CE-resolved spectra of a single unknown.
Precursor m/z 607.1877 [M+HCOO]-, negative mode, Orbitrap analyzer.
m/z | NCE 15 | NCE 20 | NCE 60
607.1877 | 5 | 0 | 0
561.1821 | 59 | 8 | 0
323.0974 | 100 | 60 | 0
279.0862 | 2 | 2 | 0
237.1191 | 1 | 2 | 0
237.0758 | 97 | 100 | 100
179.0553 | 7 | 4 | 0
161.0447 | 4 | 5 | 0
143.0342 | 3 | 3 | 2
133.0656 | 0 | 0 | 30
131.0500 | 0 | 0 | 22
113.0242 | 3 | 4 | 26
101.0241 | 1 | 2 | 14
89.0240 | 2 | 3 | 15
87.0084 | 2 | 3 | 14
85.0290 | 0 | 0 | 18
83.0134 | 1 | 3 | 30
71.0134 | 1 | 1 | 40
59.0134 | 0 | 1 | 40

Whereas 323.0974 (C12H19O10-) is the most intense fragment under gentle conditions, 237.0758 (C12H13O5-) prevails under harsh ones.
Which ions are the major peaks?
561.1821 C24H33O15-, 323.0974 C12H19O10-, 237.0758 C12H13O5-, 133.0656 C9H9O-, 131.0500 C9H7O-, 113.0242 C5H5O3-, 101.0241 C4H5O3-, 89.0240 C3H5O3-
Formula:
C24H34O15
Any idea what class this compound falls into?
Phenylpropanoids and polyketides / Cinnamic acids and derivatives
Compound:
Glomeratose A
2D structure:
COc1cc(C=CC(=O)OC2C(O)C(CO)OC2(CO)OC2OC(CO)C(O)C(O)C2O)cc(OC)c1OC
